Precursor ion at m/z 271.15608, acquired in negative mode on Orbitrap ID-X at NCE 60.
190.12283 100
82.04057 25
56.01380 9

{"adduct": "[M-H]-", "formula": "C15H20N4O", "fragments": "190.12283 C12H16NO-; 82.04057 C3H4N3-; 56.01380 C2H2NO-", "groups": "amide; benzene ring", "smiles": "CN(Cc1ncn[nH]1)C(=O)c1ccccc1C(C)(C)C"}
